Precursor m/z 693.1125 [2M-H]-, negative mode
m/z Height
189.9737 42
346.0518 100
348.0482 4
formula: C14H18ClNO5S
fragments: 346.0518 C14H17ClNO5S-; 189.9737 C6H5ClNO2S-
smiles: O=C(O)C(CNS(=O)(=O)c1ccc(Cl)cc1)C1CCOCC1
name: 3-(4-chlorobenzenesulfonamido)-2-(oxan-4-yl)propanoic acid
instrument: Bruker timsTOF Pro 2
collision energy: 40 eV
ccs: 246.7
